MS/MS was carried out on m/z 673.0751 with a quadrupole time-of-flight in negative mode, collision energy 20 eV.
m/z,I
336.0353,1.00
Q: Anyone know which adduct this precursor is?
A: [2M-H]-
Q: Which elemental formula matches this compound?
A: C15H12FNO5S
Q: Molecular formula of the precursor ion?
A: C30H23F2N2O10S2-
Q: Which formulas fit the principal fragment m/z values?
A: 336.0353 C15H11FNO5S-
